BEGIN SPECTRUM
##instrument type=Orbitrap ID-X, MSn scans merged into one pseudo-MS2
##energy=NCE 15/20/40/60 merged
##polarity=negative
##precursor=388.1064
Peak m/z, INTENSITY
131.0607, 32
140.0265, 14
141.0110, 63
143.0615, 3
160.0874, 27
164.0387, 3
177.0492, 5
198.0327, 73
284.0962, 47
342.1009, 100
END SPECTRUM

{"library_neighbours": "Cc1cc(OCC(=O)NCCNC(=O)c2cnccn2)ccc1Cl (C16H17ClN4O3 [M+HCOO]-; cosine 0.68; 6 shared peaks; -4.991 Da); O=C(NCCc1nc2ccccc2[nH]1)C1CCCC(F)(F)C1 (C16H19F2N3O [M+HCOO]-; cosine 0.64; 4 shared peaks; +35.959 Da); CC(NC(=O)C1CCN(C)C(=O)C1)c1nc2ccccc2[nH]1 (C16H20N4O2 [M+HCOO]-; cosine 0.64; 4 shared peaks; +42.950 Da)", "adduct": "[M+HCOO]-", "formula": "C18H18ClN3O2", "rdbe": "11", "smiles": "Cc1cc(Cl)ccc1OCC(=O)NCCc1nc2ccccc2[nH]1", "name": "N-[2-(1H-benzimidazol-2-yl)ethyl]-2-(4-chloro-2-methylphenoxy)acetamide"}
